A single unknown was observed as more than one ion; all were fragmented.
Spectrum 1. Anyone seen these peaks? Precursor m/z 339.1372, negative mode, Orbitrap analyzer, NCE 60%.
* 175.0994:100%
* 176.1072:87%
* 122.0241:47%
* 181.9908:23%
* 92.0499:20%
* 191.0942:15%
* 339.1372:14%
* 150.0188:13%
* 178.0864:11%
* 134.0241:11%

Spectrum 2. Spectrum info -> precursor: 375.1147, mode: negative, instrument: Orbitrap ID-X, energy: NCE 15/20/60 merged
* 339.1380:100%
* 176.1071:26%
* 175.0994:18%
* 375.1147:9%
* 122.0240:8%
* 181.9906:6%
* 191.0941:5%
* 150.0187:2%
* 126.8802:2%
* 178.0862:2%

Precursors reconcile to 340.1445 from 339.1372 as [M-H]-; 340.1453 from 375.1147 as [M+Cl]-.
- Formula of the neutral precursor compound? C16H24N2O4S
- Exercise: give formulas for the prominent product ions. from the [M-H]- precursor, 181.9908 C7H4NO3S-; 176.1072 C11H14NO-; 175.0994 C11H13NO-; 92.0499 C6H6N-
- Structural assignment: c1(NC(=O)C(C)(C)C)ccc(S(=O)(=O)NCC2CCCO2)cc1
